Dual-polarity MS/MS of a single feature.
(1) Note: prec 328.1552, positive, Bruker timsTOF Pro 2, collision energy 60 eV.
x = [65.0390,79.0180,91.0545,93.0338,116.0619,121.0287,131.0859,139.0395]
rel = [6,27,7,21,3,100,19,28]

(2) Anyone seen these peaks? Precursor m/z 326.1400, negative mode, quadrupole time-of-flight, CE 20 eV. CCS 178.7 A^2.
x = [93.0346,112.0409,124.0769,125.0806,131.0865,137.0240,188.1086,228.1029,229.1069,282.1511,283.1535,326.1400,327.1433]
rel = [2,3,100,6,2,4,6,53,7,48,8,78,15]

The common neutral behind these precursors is 327.1479 from 328.1552 as [M+H]+; 327.1473 from 326.1400 as [M-H]-.
Q: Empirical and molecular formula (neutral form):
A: C19H21NO4
Q: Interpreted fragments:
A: from the [M-H]- precursor, 282.1511 C18H20NO2-; 228.1029 C14H14NO2-; 188.1086 C12H14NO-; 137.0240 C7H5O3-; 124.0769 C7H10NO-
Q: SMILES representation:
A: Cc1oc(CN(C)C(=O)Cc2ccc3c(c2)CCC3)cc1C(=O)O
